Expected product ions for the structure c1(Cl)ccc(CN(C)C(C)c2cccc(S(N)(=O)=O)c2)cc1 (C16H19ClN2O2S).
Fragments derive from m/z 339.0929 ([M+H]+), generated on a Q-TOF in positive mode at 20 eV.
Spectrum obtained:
mz,intensity,formula
184.043,100,C8H10NO2S+
125.016,46,C7H6Cl+
156.058,43,C8H11ClN+
339.094,22,C16H20ClN2O2S+
154.042,3,C8H9ClN+
CCS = 181.2
